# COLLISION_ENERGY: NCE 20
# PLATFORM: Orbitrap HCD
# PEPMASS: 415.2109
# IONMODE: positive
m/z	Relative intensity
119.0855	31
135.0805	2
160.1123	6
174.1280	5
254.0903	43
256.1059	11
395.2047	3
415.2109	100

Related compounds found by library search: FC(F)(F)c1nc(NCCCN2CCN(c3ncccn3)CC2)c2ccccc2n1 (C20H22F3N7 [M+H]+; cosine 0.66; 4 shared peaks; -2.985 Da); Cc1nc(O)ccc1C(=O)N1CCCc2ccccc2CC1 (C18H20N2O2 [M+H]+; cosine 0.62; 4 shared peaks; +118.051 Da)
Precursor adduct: [M+H]+
Calc. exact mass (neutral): 414.2031
Candidate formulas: C23H25F3N4 (+1.2 ppm), C21H22N10 (+1.8 ppm), C12H28ClF5N8 (-2.3 ppm), C12H28ClFN10O3 (+4.3 ppm), C11H28FN10O4P (+4.7 ppm); 55 CHNOPSFCl formulas within 5 ppm
Which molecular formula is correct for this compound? C23H25F3N4
Annotate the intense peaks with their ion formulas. 256.1059 C12H13F3N3+; 254.0903 C12H11F3N3+; 174.1280 C12H16N+; 160.1123 C11H14N+; 119.0855 C9H11+
Which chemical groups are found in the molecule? tertiary amine; benzene ring; pyridine; piperidine; trifluoromethyl
What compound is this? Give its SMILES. FC(F)(F)c1c(CN2CCC(c3ccccc3)CC2)ccn2c(CC3CC3)nnc12
